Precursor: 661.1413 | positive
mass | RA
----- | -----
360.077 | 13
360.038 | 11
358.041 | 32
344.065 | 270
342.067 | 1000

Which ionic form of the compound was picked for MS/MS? [2M+Na]+. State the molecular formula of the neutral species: C17H15ClFNO2. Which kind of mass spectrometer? Bruker timsTOF Pro 2. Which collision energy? 20/40/60 eV combined. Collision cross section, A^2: 232.9.
